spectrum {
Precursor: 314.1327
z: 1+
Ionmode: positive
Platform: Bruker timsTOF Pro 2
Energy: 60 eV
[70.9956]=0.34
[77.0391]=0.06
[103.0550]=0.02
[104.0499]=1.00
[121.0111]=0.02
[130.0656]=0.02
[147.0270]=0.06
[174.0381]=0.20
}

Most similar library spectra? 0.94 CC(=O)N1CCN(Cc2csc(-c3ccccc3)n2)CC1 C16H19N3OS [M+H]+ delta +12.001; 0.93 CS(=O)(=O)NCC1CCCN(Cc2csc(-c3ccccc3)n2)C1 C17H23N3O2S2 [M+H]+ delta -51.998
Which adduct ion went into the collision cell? [M+H]+
What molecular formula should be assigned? C17H19N3OS
What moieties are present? amide; tertiary amine; benzene ring; thiazole
Top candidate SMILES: O=C(NC1CN(Cc2csc(-c3ccccc3)n2)C1)C1CC1
